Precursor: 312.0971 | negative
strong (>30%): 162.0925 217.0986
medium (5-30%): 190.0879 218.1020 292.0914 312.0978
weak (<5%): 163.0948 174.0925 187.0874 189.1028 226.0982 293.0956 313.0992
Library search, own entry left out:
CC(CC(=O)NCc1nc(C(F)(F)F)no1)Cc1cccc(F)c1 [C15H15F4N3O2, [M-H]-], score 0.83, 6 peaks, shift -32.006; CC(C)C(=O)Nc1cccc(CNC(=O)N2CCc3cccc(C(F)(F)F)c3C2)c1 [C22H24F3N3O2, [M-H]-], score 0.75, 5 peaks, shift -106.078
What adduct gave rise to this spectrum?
[M-H]-
What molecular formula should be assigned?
C14H14F3N3O2
Which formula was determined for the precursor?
C14H13F3N3O2-
Suggested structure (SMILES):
CC(C)c1ccc(C(=O)NCc2nc(C(F)(F)F)no2)cc1
Instrument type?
Bruker timsTOF Pro 2
CE:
20 eV
CCS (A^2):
175.2
